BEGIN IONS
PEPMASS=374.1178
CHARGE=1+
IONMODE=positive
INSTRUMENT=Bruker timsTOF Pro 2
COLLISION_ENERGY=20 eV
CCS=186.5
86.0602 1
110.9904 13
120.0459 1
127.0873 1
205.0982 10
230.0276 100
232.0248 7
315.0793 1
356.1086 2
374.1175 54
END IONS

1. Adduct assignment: [M+H]+
2. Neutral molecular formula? C18H19N3O4S
3. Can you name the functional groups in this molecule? amide, benzene ring, morpholine, thiophene
4. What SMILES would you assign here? CNC(=O)C1CN(C(=O)c2cccc(NC(=O)c3cccs3)c2)CCO1
